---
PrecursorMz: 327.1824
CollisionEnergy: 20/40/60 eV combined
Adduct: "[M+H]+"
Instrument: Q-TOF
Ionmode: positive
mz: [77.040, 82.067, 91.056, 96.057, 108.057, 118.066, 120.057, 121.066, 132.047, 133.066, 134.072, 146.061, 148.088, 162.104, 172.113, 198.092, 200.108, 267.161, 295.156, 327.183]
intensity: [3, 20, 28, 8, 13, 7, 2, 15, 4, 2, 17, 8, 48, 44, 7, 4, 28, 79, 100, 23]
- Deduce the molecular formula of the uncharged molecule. C18H22N4O2
- Loss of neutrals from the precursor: CH4O (methanol) to 295.156
- Enter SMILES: COC(C(=O)N1CCC(Nc2cccnn2)CC1)c1ccccc1
